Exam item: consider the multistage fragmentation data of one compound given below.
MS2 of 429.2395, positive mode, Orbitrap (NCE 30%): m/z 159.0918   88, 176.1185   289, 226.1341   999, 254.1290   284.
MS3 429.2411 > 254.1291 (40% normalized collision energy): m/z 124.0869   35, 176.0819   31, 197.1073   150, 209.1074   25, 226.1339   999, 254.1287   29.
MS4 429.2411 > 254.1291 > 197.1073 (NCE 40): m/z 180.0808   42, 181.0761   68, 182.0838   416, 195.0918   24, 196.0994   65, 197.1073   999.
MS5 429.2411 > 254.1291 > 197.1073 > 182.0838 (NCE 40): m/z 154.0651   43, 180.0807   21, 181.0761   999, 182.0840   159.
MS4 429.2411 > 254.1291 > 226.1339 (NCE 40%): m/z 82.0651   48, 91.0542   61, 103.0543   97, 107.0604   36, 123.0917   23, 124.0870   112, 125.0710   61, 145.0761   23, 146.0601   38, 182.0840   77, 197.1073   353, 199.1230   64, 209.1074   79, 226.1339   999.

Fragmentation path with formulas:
C25H29N6O+ -(C10H13N3)-> C15H16N3O+ -(C2H3NO)-> C13H13N2+ -(CH3)-> C12H10N2+
C25H29N6O+ -(C10H13N3)-> C15H16N3O+ -(CO)-> C14H16N3+
Adduct: [M+H]+
Formula: C25H28N6O
Class: Carboxylic acids and derivatives / Amino acids, peptides, and analogues
Smiles: Cc1cc(C)nc(NC(Cc2ccccc2)C(=O)NCCc2nc3ccccc3n2C)n1
